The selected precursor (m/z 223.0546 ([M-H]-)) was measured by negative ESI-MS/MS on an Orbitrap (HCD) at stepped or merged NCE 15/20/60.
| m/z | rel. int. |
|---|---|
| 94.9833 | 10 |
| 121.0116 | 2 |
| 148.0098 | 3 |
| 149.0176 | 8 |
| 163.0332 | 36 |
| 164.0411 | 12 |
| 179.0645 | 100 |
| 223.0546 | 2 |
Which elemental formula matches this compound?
C10H12N2O2S
In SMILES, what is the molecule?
CC(C)c1nn(C)c2sc(C(=O)O)cc12
